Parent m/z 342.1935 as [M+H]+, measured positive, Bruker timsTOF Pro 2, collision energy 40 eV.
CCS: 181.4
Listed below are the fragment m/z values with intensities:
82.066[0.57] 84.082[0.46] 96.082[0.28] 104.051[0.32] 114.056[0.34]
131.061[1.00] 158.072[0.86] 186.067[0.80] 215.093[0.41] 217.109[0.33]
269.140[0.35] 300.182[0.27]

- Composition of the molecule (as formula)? C18H23N5O2
- Structure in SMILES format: CC(=O)N(C)C1CCN(C(=O)Cn2cnc(-c3ccccc3)n2)CC1
